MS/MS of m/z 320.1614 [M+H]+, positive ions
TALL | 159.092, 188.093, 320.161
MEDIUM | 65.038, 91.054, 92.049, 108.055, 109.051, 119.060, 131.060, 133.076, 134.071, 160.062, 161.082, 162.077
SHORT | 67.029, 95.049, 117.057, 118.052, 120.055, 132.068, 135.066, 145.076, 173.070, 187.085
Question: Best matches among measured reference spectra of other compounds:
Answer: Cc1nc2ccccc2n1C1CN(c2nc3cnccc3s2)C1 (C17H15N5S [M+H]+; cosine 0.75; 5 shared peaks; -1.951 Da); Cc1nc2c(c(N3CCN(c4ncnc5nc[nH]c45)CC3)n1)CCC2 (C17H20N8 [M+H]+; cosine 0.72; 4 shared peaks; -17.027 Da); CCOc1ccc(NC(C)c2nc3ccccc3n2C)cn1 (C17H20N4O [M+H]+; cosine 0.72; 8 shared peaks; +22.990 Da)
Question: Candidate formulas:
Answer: C17H17N7 (-1.3 ppm), C14H26NO5P (-2.3 ppm), C14H23F2N3OS (+3.6 ppm), C14H18FN7O (-4.9 ppm); 16 CHNOPSFCl formulas within 5 ppm
Question: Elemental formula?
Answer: C17H17N7
Question: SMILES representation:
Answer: Cc1cc(N2CC(n3c(C)nc4ccccc43)C2)n2ncnc2n1
Question: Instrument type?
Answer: Orbitrap ID-X, MSn scans merged into one pseudo-MS2
Question: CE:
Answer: stepped or merged NCE 20/40/45/60
